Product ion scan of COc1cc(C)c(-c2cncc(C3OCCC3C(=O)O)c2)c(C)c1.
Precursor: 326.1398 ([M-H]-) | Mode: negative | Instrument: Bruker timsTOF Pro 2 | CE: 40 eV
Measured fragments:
mass = { 235.100, 236.108, 250.123, 252.140 };
height = { 9, 100, 4, 10 };
assignment = ["", "C16H14NO-", "C17H16NO-", "C17H18NO-"]
CCS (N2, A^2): 187.3
